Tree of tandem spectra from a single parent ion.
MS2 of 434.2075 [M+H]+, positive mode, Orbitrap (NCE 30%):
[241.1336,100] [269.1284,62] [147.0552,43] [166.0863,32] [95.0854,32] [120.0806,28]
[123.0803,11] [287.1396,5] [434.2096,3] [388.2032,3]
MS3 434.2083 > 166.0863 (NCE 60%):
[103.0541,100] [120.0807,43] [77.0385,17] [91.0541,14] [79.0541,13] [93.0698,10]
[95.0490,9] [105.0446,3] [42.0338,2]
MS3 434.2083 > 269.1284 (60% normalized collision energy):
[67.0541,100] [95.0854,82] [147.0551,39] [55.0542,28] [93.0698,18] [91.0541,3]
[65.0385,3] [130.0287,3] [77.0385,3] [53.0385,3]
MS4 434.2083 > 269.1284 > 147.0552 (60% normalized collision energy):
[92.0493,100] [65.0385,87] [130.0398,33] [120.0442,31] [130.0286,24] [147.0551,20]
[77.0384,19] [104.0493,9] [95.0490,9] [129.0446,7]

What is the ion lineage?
C25H28N3O4+ -(C16H16N2O2)-> C9H12NO2+
C25H28N3O4+ -(C9H11NO2)-> C16H17N2O2+ -(C8H10O)-> C8H7N2O+
Q: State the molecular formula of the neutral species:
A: C25H27N3O4
Q: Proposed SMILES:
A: O=C(NC(Cc1ccccc1)C(=O)O)C1CCC(Cn2cnc3ccccc3c2=O)CC1
